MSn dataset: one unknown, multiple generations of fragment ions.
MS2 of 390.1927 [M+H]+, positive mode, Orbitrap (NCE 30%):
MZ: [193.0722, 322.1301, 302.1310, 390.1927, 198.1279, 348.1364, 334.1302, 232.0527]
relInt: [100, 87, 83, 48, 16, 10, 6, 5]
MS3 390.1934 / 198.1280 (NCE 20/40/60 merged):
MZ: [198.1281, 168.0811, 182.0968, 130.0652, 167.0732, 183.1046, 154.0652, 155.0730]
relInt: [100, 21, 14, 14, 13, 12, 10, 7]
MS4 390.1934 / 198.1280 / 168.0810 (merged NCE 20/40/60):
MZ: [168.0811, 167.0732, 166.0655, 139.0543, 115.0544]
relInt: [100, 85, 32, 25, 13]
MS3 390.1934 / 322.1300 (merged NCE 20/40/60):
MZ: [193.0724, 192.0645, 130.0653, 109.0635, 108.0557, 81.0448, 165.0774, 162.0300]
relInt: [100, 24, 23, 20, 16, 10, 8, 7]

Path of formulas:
C22H24N5O2+, minus C8H8N4O2 gives C14H16N+, minus C2H6 gives C12H10N+
C22H24N5O2+, minus C5H8 gives C17H16N5O2+
{"formula": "C22H23N5O2", "smiles": "C=CC(C)(C)C12CC3C(=O)NC(=Cc4cnc[nH]4)C(=O)N3C1Nc1ccccc12", "name": "Roquefortine C", "main_genus": "Penicillium"}
